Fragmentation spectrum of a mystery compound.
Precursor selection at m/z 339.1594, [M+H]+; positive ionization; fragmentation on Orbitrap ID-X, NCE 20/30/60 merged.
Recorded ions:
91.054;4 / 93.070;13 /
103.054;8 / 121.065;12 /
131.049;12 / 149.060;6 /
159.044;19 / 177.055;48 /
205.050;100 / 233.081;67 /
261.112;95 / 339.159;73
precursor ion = C21H23O4+
formula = C21H22O4
groups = benzene ring
smiles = CCOc1ccc2c(C)c(Cc3ccccc3)c(=O)oc2c1OCC
